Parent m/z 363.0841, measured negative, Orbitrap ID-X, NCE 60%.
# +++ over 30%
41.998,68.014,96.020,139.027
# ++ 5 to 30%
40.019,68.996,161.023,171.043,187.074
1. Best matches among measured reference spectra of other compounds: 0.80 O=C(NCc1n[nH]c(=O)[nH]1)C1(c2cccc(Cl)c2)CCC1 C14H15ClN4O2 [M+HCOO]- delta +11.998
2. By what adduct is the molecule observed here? [M+Cl]-
3. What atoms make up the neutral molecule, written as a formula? C14H15F3N4O2
4. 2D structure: CC(C)(C(=O)NCc1n[nH]c(=O)[nH]1)c1cccc(C(F)(F)F)c1
